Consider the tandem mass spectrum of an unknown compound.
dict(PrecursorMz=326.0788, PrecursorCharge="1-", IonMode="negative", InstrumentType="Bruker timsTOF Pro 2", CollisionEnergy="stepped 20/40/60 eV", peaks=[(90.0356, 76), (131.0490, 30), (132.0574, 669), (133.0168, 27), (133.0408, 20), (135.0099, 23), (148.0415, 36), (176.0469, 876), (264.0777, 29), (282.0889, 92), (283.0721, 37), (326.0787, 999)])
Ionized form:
[M-H]-
What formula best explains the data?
C16H13N3O5
Identify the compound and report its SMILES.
COc1ccc(C(=O)Nc2cccc(-c3noc(=O)[nH]3)c2)c(O)c1
